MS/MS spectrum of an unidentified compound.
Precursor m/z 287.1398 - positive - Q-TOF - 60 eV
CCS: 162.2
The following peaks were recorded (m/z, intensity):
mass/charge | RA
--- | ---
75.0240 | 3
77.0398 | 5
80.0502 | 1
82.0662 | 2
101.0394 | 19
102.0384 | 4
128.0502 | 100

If [M+H]+ is correct, the neutral compound is 287.1398 - 1.0073 = 286.1325 Da.
31 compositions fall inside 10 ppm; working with C16H18N2O3 (+2.7 ppm; RDBE 9).
Assigned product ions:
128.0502 C9H6N+, loss of C7H13NO3
77.0398 C6H5+, loss of C10H14N2O3; phenyl
Fragment-to-structure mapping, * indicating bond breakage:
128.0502 *c1nccc2ccccc12
We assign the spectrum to [(2S,4R)-1-(isoquinoline-1-carbonyl)-4-methoxypyrrolidin-2-yl]methanol, formula C16H18N2O3, SMILES COC1CC(CO)N(C(=O)c2nccc3ccccc23)C1.
